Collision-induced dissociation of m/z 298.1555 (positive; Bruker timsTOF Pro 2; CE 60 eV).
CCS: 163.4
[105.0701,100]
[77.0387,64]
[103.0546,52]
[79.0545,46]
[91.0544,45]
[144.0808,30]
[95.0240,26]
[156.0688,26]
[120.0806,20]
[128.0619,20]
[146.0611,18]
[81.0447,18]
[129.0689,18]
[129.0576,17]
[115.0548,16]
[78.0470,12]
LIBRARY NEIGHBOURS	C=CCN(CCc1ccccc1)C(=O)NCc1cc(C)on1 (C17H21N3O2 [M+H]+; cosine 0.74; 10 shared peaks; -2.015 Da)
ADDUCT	[M+H-H2O]+
FORMULA	C17H21N3O3
DIAGNOSTIC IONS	91.0544 = benzyl/tropylium, 77.0387 = phenyl
RDBE	9
GROUPS	amide, alcohol, benzene ring, pyrazole
SMILES	n1cc(C2OCCCC2C(=O)NCc2cccc(CO)c2)c[nH]1
